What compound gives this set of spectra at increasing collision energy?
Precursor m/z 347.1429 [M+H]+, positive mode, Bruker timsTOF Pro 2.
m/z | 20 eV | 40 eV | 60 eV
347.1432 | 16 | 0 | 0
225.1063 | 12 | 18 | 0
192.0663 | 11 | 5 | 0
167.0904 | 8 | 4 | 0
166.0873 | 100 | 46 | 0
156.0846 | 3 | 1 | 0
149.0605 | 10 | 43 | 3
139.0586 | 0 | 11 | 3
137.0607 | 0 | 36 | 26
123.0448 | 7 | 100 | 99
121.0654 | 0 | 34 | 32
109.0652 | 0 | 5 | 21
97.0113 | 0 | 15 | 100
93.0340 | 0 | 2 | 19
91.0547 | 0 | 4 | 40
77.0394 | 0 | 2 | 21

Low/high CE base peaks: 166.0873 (C9H12NO2+) / 97.0113 (C5H5S+).
Formula: C18H22N2O3S
Smiles: CC(CNC(=O)N1CCOc2cc(O)ccc2C1)Cc1cccs1
Name: 8-hydroxy-N-[2-methyl-3-(thiophen-2-yl)propyl]-2,3,4,5-tetrahydro-1,4-benzoxazepine-4-carboxamide
